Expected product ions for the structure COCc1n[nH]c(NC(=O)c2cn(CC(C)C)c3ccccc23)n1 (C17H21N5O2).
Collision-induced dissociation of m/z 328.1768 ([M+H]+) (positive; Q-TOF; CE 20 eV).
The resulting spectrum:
(200.107) 100, (266.088) 15, (290.176) 15, (143.079) 8, (124.083) 7
Collision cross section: 276.6
